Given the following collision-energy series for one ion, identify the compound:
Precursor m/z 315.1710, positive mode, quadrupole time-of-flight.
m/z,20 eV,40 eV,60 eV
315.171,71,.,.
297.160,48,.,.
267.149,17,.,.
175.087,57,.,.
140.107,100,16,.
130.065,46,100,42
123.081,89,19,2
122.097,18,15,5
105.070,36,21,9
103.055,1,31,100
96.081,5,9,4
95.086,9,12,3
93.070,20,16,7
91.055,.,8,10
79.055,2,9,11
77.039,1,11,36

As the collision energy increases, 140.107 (C8H14NO+) gives way to 103.055 (C8H7+) as the dominant ion.
Adduct: [M+H]+
Fragments: 297.160 C18H21N2O2+; 267.149 C17H19N2O+; 175.087 C10H11N2O+; 140.107 C8H14NO+; 130.065 C9H8N+; 123.081 C8H11O+; 122.097 C8H12N+; 105.070 C8H9+
Formula: C18H22N2O3
Smiles: N#CCc1ccccc1CC(=O)NC1CC(O)C12CCOCC2
Name: 2-[2-(cyanomethyl)phenyl]-N-[(1R,3R)-3-hydroxy-7-oxaspiro[3.5]nonan-1-yl]acetamide
